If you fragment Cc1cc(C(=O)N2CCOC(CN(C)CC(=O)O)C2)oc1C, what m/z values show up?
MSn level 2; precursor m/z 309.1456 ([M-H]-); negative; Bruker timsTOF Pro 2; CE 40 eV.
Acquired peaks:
86.0251  0.28 (C3H4NO2-), 88.0405  0.24 (C3H6NO2-), 95.0504  1.00 (C6H7O-), 107.0498  0.02 (C7H7O-), 139.0391  0.11 (C7H7O3-), 144.0661  0.02 (C6H10NO3-), 180.0664  0.09 (C9H10NO3-), 182.0831  0.52 (C9H12NO3-), 309.1446  0.02 (C15H21N2O5-).
Ion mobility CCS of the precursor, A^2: 175.3
